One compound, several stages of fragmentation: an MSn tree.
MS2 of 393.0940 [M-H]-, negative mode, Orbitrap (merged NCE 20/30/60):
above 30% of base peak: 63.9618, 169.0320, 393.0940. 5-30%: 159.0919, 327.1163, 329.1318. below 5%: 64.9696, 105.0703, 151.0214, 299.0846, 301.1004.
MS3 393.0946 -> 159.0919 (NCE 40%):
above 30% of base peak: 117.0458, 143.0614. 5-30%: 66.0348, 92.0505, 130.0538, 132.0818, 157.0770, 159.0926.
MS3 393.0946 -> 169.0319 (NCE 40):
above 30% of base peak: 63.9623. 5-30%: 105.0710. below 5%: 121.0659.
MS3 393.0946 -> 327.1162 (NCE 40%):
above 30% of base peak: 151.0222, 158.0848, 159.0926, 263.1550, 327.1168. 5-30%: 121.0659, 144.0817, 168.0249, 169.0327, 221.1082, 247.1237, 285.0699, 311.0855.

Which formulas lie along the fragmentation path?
C18H21N2O4S2- -(C8H10O4S2)-> C10H11N2-
C18H21N2O4S2- -(C10H12N2O2S)-> C8H9O2S-
C18H21N2O4S2- -(H2O2S)-> C18H19N2O2S-
Q: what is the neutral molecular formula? C18H22N2O4S2. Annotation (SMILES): Cc1ccc(C)c(S(=O)(=O)Nc2ccc(N3CCCCS3(=O)=O)cc2)c1.
